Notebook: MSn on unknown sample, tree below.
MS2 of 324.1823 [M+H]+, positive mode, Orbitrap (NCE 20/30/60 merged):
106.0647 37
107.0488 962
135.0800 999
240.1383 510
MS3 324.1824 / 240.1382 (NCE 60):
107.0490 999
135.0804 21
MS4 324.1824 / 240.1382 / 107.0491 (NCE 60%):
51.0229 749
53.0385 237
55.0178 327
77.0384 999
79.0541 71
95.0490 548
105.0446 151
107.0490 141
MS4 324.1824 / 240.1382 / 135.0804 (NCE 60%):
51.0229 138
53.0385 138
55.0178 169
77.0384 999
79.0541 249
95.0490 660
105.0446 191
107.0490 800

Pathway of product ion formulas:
C18H22N5O+, minus C2H4N4 gives C16H18NO+, minus C9H11N gives C7H7O+
C18H22N5O+, minus C2H4N4 gives C16H18NO+, minus C7H7N gives C9H11O+
{"formula": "C18H21N5O", "smiles": "CCOc1ccc(CNc2ccc(CNc3ncn[nH]3)cc2)cc1"}
